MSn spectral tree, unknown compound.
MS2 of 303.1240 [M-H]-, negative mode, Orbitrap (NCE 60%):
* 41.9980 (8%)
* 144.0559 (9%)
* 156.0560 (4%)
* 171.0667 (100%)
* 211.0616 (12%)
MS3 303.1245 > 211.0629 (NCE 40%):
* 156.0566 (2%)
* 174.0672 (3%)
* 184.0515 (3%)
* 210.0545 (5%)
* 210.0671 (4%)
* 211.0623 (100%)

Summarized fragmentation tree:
C18H15N4O- -(C7H8)-> C11H7N4O-
Formula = C18H16N4O
Smiles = O=C(CCc1ccccc1)Nc1cnc(-c2cccnc2)nc1
Name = 3-PHENYL-N-[2-(PYRIDIN-3-YL)PYRIMIDIN-5-YL]PROPANAMIDE
